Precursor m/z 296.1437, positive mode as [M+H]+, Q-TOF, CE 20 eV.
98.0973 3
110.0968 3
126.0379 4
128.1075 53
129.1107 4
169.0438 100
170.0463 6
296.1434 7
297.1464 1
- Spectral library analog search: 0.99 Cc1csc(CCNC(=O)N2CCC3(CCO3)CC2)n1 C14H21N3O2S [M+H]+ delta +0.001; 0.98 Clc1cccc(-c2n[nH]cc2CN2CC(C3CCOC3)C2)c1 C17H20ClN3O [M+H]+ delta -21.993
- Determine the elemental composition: C14H21N3O2S
- Report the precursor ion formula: C14H22N3O2S+
- What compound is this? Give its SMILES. N(CC(C)c1nccs1)C(=O)N1CCC2(CCO2)CC1
- Which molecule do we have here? N-[2-(1,3-thiazol-2-yl)propyl]-1-oxa-7-azaspiro[3.5]nonane-7-carboxamide
